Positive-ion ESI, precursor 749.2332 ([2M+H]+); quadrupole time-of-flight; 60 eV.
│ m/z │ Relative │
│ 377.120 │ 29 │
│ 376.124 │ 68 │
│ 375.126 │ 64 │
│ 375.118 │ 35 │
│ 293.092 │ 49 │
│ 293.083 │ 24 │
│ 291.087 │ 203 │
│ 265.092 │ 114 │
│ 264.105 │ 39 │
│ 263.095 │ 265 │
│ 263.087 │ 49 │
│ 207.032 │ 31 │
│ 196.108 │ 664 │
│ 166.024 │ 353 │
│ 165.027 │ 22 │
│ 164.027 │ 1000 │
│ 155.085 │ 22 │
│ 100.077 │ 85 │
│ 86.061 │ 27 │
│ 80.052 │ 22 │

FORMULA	C18H19ClN4O3
SMILES	COC1CC(c2nnc(C)o2)N(C(=O)Cn2ccc3ccc(Cl)cc32)C1
NAME	2-(6-chloro-1H-indol-1-yl)-1-[(2R,4S)-4-methoxy-2-(5-methyl-1,3,4-oxadiazol-2-yl)pyrrolidin-1-yl]ethan-1-one
